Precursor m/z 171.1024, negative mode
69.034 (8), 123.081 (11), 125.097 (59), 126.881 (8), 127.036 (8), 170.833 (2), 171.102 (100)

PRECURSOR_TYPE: [M-H]-
Determine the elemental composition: C9H16O3
Write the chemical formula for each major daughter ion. 125.097 C8H13O-, 123.081 C8H11O-, 69.034 C4H5O-
2D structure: CCC1CCC(O)(C(=O)O)CC1
Instrument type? Orbitrap ID-X
Which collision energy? NCE 20/30/60 merged
